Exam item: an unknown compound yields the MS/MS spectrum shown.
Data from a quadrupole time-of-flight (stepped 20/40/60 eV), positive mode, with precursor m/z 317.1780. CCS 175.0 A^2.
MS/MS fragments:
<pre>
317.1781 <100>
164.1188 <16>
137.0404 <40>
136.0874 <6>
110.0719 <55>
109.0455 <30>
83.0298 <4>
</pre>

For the [M+H]+ case the neutral comes to 317.1780 - 1.0073 = 316.1707 Da.
formula_candidates=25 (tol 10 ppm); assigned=C17H21FN4O; error=+2.5 ppm; rdbe=9
Top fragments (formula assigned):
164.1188 C9H14N3+, loss of C8H8FNO
137.0404 C8H6FO+, loss of C9H16N4
136.0874 C7H10N3+, loss of C10H12FNO
109.0455 C7H6F+, loss of C10H16N4O; fluorobenzyl
Output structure Cc1c(F)cccc1C(=O)NC1CCN(c2nccn2C)CC1, formula C17H21FN4O.
